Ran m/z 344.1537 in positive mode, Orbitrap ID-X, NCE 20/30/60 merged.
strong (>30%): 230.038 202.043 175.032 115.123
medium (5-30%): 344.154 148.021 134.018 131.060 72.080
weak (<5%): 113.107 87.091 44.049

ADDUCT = [M+H]+
CANDIDATE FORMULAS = C17H21N5OS (-0.8 ppm), C9H23ClFN9S (-1.6 ppm), C13H24ClF2N3O3 (-2.9 ppm); 24 CHNOPSFCl formulas within 5 ppm
FORMULA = C17H21N5OS
FRAGMENTS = 230.038 C11H8N3OS+, 202.043 C10H8N3S+, 115.123 C6H15N2+
SMILES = CCN1CCN(C(c2ccccc2)c2sc3ncnn3c2O)CC1
